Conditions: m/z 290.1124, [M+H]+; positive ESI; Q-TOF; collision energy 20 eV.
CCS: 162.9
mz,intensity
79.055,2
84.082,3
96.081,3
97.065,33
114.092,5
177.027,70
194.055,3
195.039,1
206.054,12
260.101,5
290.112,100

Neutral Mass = 289.1063
Precursor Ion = C14H16N3O4+
Fragments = 260.101 C13H14N3O3+
Formula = C14H15N3O4
Smiles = Cc1nc(C(C)(C)NC(=O)c2ccc(C(=O)O)cc2)no1
